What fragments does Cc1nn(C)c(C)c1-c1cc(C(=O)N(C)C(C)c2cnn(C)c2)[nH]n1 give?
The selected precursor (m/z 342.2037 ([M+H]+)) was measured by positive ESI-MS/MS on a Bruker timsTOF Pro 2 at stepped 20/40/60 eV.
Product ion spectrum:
109.0768 ... 181 C6H9N2+
131.0620 ... 102
132.0690 ... 121
147.0927 ... 205
175.0884 ... 57
203.0939 ... 999 C10H11N4O+
234.1360 ... 660 C11H16N5O+
342.2038 ... 643 C17H24N7O+
Ion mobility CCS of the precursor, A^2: 193.5
